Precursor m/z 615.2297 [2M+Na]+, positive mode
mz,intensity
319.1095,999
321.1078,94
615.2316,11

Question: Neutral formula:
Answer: C14H20N2O3S
Question: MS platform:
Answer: Bruker timsTOF Pro 2
Question: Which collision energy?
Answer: 20/40/60 eV combined
Question: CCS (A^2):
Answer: 226.6
